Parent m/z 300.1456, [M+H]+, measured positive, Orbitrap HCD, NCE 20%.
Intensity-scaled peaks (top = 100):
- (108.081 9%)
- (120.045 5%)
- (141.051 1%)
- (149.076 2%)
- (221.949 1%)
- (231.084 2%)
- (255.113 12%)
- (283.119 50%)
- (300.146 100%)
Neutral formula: C15H17N5O2
Assign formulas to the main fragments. 283.119 C15H15N4O2+; 120.045 C7H6NO+
Top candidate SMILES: Cn1nnc2c1CC(C(=O)Nc1ccc(C(N)=O)cc1)CC2
